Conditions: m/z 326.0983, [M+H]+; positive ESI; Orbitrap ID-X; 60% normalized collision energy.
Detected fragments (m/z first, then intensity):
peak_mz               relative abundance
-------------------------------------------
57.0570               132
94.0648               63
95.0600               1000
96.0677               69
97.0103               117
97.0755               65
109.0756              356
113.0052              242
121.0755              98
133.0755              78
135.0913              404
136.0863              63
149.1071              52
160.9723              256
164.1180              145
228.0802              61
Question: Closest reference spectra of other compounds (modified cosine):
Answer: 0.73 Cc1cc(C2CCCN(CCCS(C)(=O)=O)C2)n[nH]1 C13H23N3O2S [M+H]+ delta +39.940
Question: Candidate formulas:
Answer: C10H15F3N5O2P (-1.6 ppm), C14H19N3O2S2 (-2.6 ppm), C14H16FN3O3S (+4.3 ppm), C12H18F3N3S2 (+4.9 ppm); 31 CHNOPSFCl formulas within 5 ppm
Question: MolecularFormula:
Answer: C14H19N3O2S2
Question: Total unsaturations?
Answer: 7
Question: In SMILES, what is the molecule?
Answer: Cc1ccc(S(=O)(=O)N2CCCC(c3ccn(C)n3)C2)s1
